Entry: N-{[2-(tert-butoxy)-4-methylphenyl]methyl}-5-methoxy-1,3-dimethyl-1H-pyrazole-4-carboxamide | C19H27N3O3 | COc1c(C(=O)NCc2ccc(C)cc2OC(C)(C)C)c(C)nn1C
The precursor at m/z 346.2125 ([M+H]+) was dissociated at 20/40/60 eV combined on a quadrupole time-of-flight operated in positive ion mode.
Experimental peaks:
# peak_mz, Int. [%], ion
112.063, 25, C5H8N2O+
121.065, 30, C8H9O+
127.087, 100, C6H11N2O+
138.043, 26, C6H6N2O2+
153.066, 79, C7H9N2O2+
170.093, 80, C7H12N3O2+
290.150, 62, C15H20N3O3+
346.213, 27, C19H28N3O3+
